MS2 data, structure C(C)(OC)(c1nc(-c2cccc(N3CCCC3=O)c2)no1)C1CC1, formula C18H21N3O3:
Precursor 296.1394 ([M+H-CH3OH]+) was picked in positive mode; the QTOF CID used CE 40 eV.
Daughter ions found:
160.076 100
228.077 18
132.045 15
115.055 12
132.081 12
117.058 10
252.114 9
104.050 8
